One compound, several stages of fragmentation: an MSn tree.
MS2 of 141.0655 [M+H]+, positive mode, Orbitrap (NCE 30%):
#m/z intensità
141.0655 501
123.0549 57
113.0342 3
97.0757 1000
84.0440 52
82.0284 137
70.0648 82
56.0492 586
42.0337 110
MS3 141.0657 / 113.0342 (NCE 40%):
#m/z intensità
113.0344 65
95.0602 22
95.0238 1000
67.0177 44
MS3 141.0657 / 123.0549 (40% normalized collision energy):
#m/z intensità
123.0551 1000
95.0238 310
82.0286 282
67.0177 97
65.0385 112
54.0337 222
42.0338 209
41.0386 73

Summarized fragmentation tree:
C6H9N2O2+, minus C2H4 gives C4H5N2O2+
C6H9N2O2+, minus H2O gives C6H7N2O+
Which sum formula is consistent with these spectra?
C6H8N2O2
SMILES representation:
c1c(C(=O)O)c(C)nn1C
Any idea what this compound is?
1,3-Dimethyl-1H-pyrazole-4-carboxylic acid
